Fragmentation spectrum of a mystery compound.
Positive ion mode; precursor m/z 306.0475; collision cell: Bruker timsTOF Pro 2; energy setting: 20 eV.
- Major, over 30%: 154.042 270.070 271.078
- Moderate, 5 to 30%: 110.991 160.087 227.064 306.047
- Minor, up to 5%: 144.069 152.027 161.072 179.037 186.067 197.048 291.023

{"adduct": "[M+H]+", "precursor_ion": "C14H13ClN3OS+", "fragments": "271.078 C14H13N3OS+; 270.070 C14H12N3OS+; 154.042 C8H9ClN+", "formula": "C14H12ClN3OS", "groups": "aniline nitrogen, benzene ring, thiophene, aryl chloride", "smiles": "Cc1c(Cl)cccc1NCc1noc(-c2cccs2)n1"}
